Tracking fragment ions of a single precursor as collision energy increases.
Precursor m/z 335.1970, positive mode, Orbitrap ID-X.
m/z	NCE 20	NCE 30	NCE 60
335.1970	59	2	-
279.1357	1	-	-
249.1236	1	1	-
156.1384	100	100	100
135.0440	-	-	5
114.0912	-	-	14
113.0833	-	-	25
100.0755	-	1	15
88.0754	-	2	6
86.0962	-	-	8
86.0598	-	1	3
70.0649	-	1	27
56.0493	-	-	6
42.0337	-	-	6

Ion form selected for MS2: [M+H]+. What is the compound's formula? C18H26N2O4. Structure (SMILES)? CC(C)C1CN(C(C)C(=O)NCc2ccc(C(=O)O)cc2)CCO1.
